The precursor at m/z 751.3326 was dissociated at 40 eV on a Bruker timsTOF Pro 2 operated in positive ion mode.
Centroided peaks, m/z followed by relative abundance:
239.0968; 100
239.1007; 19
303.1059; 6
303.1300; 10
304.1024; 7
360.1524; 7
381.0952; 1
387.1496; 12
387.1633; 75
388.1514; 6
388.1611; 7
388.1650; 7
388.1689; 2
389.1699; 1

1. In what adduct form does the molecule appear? [2M+Na]+
2. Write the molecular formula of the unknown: C18H22F2N4O2
3. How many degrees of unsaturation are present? 9
4. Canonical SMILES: CC(C)Cc1nc(CN2CCN(C(=O)c3cc(F)ccc3F)CC2)no1
